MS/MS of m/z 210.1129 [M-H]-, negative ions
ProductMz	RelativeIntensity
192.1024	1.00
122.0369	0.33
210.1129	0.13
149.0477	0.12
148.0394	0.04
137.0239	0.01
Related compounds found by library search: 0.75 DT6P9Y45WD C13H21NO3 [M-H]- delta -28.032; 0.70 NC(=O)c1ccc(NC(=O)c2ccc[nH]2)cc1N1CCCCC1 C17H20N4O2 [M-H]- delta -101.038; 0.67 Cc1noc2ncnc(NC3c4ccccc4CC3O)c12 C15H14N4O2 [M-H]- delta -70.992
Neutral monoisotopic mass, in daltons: 211.1208
Candidate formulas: C6H18ClN5O (+0.9 ppm), C5H18N5O2P (+1.7 ppm), C9H19F2NS (-2.1 ppm), C11H17NO3 (-3.2 ppm)
Molecular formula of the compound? C11H17NO3
Hydrogen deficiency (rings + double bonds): 4
Class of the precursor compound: Phenols / Benzenediols
Functional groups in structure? phenol, alcohol, secondary amine, benzene ring
Suggested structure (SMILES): CC(C)NCC(O)c1ccc(O)c(O)c1
What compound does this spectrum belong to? Isoproterenol
Which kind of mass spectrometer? Orbitrap ID-X
Energy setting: NCE 20/30/60 merged
